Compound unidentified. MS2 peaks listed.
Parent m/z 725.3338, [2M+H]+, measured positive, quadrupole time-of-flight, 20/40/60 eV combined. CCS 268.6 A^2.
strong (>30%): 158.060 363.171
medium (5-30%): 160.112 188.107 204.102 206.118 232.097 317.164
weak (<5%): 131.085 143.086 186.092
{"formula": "C22H22N2O3", "smiles": "C1(C(=O)O)(c2ccccc2)CCN(C(=O)c2cc3ccc(C)cc3[nH]2)CC1"}
